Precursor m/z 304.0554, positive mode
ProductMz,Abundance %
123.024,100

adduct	[M+H]+
formula	C14H10FN3O2S
fragments	123.024 C7H4FO+
smiles	n1nc(NC(=O)c2ccc(F)cc2)oc1Cc1cccs1
instrument	Orbitrap ID-X
collision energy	30% (normalized)
